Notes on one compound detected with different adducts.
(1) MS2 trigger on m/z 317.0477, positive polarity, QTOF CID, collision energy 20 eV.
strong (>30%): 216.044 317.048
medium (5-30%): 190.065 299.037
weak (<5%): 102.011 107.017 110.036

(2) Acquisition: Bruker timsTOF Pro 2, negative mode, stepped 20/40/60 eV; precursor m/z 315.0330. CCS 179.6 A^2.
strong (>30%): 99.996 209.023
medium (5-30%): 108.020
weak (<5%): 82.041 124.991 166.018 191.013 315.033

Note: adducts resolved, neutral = 316.0404 from 317.0477 as [M+H]+, 316.0403 from 315.0330 as [M-H]-.
Question: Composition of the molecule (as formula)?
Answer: C11H13ClN4O3S
Question: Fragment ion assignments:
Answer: from the [M+H]+ precursor, 299.037 C11H12ClN4O2S+, 216.044 C7H10N3O3S+, 190.065 C6H12N3O2S+, 102.011 C4H5ClN+
Question: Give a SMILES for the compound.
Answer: CS(=O)(=O)CCn1ccc(NC(=O)c2cc(Cl)c[nH]2)n1
